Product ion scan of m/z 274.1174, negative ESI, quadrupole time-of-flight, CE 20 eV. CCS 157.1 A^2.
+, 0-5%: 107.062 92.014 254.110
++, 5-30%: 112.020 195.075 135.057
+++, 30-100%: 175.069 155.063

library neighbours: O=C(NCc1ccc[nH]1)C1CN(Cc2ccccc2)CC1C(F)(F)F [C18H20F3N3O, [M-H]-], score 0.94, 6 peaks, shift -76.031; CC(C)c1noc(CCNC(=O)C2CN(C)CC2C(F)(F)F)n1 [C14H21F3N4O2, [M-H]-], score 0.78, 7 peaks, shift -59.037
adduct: [M-H]-
formula: C12H16F3N3O
smiles: c1(CNC(=O)C2CN(C)CC2C(F)(F)F)ccc[nH]1
